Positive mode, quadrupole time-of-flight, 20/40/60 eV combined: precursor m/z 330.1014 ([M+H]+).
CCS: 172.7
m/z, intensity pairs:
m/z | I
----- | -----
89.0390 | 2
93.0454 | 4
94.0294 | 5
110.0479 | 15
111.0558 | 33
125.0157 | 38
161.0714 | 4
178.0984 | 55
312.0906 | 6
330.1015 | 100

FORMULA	C17H16ClN3O2
SMILES	N#CCCCOc1cccnc1NC(=O)Cc1ccccc1Cl
